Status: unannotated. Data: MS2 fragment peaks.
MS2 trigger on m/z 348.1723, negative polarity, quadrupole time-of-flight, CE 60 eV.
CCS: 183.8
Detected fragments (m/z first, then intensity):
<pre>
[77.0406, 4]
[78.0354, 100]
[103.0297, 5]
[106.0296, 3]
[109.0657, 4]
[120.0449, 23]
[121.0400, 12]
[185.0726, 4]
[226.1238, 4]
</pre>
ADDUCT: [M-H]-
FORMULA: C21H23N3O2
SMILES: O=C(NC12CCCC1N(C(=O)c1ccccc1)CCC2)c1cccnc1
